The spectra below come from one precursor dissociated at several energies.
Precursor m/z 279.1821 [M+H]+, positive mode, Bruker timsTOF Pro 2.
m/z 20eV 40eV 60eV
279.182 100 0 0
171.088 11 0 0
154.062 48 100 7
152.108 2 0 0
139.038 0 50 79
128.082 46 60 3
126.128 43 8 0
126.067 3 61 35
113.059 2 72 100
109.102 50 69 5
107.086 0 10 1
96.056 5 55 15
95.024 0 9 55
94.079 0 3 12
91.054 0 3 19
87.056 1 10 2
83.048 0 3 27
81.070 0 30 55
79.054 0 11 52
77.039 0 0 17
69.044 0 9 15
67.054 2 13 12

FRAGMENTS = 171.088 C6H11N4O2+; 154.062 C6H8N3O2+; 139.038 C5H5N3O2+; 128.082 C5H10N3O+; 126.128 C8H16N+; 126.067 C5H8N3O+; 109.102 C8H13+; 96.056 C4H6N3+
FORMULA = C14H22N4O2
SMILES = COc1nn(C)cc1NC(=O)NCC1CCC=CCC1
